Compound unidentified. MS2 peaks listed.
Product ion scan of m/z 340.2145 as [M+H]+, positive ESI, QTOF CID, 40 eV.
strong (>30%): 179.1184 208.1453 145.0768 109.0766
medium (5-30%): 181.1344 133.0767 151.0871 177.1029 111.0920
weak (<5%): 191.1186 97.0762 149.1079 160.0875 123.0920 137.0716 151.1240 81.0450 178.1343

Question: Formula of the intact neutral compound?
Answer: C19H25N5O
Question: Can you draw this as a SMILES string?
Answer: C1(NCc2nc3ccccc3n2C)CCCOC1c1nccn1CC
Question: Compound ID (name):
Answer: (2S,3S)-2-(1-ethyl-1H-imidazol-2-yl)-N-[(1-methyl-1H-1,3-benzodiazol-2-yl)methyl]oxan-3-amine
